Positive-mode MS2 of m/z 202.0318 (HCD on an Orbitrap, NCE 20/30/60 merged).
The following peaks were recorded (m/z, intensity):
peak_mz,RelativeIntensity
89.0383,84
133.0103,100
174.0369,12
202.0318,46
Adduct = [M+H-H2O]+
Fragments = 174.0369 C10H8NS+
Formula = C11H9NO2S
Groups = carboxylic acid, benzene ring, thiazole
Smiles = Cc1nc(-c2ccccc2)c(C(=O)O)s1
